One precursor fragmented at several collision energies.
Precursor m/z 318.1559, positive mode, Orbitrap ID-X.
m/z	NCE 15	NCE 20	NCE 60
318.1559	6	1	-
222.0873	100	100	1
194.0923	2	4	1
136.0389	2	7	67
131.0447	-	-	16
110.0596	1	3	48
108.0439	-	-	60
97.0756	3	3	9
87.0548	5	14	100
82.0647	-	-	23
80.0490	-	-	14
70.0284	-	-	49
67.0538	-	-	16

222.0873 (C10H12N3O3+) rules the low-energy spectrum, and 87.0548 (C3H7N2O+) rules the high-energy one.
ADDUCT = [M+H]+
FRAGMENTS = 222.0873 C10H12N3O3+; 136.0389 C7H6NO2+; 110.0596 C6H8NO+; 108.0439 C6H6NO+; 87.0548 C3H7N2O+; 82.0647 C5H8N+; 80.0490 C5H6N+; 70.0284 C3H4NO+
FORMULA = C15H19N5O3
SMILES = Cc1cc(C)n(C(CNC(=O)N2CCNC2=O)c2ccco2)n1
